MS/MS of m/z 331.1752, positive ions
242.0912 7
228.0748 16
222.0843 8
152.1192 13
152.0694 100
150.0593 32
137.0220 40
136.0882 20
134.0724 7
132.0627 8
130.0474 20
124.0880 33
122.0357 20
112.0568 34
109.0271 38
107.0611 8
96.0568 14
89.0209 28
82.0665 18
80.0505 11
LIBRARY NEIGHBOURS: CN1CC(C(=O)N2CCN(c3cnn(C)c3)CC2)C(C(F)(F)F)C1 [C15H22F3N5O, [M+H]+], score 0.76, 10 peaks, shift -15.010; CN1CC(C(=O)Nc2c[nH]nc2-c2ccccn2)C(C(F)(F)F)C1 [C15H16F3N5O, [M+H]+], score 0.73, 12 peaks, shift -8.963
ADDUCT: [M+H]+
FORMULA: C15H21F3N4O
RDBE: 6
GROUPS: amide; tertiary amine; pyrrolidine; pyrazole; trifluoromethyl
SMILES: CCn1nc(NC(=O)C2CN(C)CC2C(F)(F)F)cc1C1CC1
INSTRUMENT: Bruker timsTOF Pro 2
COLLISION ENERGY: 60 eV
CCS: 176.9
